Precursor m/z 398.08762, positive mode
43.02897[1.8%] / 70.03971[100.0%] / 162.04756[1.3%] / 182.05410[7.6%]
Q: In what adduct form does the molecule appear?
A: [M+H]+
Q: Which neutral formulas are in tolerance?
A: C11H17F2N7O3S2 (+0.3 ppm), C18H15ClF3N3O2 (-0.4 ppm), C13H21ClN3O7P (-0.6 ppm), C16H20ClF3NO3P (-4.5 ppm); 94 CHNOPSFCl formulas within 5 ppm
Q: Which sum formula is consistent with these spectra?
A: C18H15ClF3N3O2
Q: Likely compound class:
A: Benzenoids > Benzene and substituted derivatives > Diphenylethers
Q: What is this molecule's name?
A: Mefentrifluconazole
Q: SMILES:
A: CC(O)(Cn1cncn1)c1ccc(Oc2ccc(Cl)cc2)cc1C(F)(F)F
Q: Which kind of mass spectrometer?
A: Orbitrap ID-X
Q: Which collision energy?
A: NCE 60
